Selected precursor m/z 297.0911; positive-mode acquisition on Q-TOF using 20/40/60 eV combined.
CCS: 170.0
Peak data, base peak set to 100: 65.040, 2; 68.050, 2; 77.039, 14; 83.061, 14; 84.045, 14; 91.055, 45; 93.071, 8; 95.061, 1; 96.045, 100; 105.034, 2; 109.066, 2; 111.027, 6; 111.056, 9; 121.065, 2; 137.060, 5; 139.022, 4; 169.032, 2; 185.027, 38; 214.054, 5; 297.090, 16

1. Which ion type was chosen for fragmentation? [M+H]+
2. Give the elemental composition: C13H16N2O4S
3. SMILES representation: c1cc(OC)c(S(=O)(=O)NCc2ocnc2C)cc1C
